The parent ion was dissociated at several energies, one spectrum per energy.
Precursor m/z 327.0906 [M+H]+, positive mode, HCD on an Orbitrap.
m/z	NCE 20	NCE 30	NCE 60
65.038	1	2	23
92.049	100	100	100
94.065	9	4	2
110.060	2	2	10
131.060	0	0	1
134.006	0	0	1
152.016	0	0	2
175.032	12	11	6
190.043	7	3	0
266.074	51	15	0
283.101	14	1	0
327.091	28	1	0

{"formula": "C16H14N4O2S", "smiles": "O=C(NCc1nccnc1-c1cccs1)OCc1cccnc1"}
